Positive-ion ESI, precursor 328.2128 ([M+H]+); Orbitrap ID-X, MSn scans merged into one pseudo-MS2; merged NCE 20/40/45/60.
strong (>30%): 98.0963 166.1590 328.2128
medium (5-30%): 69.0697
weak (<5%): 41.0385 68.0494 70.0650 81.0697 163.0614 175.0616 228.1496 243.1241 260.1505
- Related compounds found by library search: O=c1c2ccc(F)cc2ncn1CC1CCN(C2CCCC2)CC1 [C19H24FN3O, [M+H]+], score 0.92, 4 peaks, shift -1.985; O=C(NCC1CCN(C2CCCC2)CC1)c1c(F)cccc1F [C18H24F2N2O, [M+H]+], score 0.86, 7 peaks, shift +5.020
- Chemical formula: C18H25N5O
- Annotate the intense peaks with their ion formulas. 243.1241 C13H15N4O+; 175.0616 C8H7N4O+; 166.1590 C11H20N+; 163.0614 C7H7N4O+; 98.0963 C6H12N+; 70.0650 C4H8N+; 69.0697 C5H9+
- Best-matching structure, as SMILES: O=c1ccc(-n2cccn2)nn1CC1CCN(C2CCCC2)CC1
